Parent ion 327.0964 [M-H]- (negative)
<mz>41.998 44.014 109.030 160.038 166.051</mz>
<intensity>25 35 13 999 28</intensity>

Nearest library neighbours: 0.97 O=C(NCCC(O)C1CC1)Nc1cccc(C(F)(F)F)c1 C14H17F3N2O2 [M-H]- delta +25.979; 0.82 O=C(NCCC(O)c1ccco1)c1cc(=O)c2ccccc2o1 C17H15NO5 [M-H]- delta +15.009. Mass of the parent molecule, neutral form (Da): 328.1035. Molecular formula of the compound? C15H15F3N2O3. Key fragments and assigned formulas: 160.038 C7H5F3N-; 44.014 CH2NO-. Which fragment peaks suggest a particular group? 41.998 = cyanate. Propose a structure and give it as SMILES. N(C(=O)NCCC(O)c1ccco1)c1ccc(C(F)(F)F)cc1. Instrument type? Orbitrap ID-X. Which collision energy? NCE 20%.
